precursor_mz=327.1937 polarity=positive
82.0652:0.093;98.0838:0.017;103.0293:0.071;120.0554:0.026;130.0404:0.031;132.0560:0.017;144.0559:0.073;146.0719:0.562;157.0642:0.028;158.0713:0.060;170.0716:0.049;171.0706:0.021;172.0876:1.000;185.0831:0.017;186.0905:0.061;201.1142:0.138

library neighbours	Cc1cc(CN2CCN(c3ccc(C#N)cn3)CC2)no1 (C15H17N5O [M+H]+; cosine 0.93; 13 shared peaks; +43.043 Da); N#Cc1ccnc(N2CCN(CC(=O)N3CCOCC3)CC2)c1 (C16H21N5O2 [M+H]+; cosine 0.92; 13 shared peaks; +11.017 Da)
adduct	[M+H]+
candidate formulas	C15H31ClO5 (+1.3 ppm), C14H31O6P (+1.8 ppm), C17H22N6O (+2.8 ppm), C21H26O3 (-5.4 ppm); 32 CHNOPSFCl formulas within 10 ppm
formula	C17H22N6O
fragments	201.1142 C11H13N4+, 172.0876 C10H10N3+, 146.0719 C8H8N3+, 144.0559 C8H6N3+, 82.0652 C5H8N+
smiles	CC(C)(C)c1nc(CN2CCN(c3cc(C#N)ccn3)CC2)no1
instrument	Bruker timsTOF Pro 2
collision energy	40 eV
ccs	190.1
